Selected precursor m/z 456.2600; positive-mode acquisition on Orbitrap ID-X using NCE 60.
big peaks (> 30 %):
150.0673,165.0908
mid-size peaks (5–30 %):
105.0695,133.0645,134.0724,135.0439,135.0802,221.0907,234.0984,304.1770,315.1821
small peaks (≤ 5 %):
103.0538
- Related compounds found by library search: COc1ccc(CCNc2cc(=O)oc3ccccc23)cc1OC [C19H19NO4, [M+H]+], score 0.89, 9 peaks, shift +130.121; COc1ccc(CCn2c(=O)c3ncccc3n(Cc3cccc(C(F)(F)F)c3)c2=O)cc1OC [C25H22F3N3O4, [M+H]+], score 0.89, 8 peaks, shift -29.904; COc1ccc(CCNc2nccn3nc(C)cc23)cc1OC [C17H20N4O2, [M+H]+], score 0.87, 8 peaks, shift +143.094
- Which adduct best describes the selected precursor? [M]+
- What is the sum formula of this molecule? C24H34N5O4+
- What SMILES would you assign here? COc1ccc(CC[N+]2=C3N=C4C(C(=O)N(CCC(C)C)C(=O)N4C)N3CCC2)cc1OC
